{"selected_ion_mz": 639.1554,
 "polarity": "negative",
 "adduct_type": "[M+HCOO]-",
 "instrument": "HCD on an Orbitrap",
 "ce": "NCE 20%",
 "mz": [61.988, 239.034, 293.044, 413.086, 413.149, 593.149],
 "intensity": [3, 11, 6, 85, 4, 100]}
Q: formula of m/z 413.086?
C21H17O9-
Composition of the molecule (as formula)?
C27H30O15
Classification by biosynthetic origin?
Shikimates and Phenylpropanoids > Flavonoids > Flavones
Structural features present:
phenol; alcohol; benzene ring
Structure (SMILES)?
O=c1cc(-c2ccc(O)cc2)oc2c(C3OC(CO)C(O)C(O)C3O)c(O)c(C3OC(CO)C(O)C(O)C3O)c(O)c12
What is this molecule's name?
Vicenin 2
Reported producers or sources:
Passiflora incarnata, Citrus reticulata, among others
